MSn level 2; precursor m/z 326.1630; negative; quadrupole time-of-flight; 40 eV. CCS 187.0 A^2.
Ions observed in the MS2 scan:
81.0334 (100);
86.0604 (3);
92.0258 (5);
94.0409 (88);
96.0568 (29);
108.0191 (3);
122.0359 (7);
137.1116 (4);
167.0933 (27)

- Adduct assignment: [M-H]-
- What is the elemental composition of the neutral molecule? C17H21N5O2
- Give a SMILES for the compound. CCNC(=O)Cn1ccc(NC(=O)NC2CCc3ccccc32)n1
